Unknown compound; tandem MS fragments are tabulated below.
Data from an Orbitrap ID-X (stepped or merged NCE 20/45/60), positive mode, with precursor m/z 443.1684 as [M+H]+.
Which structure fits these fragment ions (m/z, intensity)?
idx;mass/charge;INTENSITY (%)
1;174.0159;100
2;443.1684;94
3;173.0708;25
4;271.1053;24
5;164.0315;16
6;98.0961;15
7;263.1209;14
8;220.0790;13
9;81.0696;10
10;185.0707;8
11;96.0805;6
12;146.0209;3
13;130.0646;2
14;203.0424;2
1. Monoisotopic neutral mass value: 442.1617
2. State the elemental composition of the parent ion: C23H22F3N4O2+
3. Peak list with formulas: 271.1053 C13H14F3N2O+, 185.0707 C11H9N2O+, 174.0159 C7H3F3NO+, 173.0708 C10H9N2O+, 146.0209 C6H3F3N+, 98.0961 C6H12N+, 96.0805 C6H10N+, 81.0696 C6H9+
4. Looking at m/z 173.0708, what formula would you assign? C10H9N2O+
5. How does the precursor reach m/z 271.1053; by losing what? C10H8N2O
6. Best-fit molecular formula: C23H21F3N4O2
7. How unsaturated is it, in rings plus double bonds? 14
8. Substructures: amide, benzene ring, pyridine, piperidine, trifluoromethyl
9. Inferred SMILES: O=C(c1ccc(C(F)(F)F)nc1)N1CCC(Cn2nc(-c3ccccc3)ccc2=O)CC1
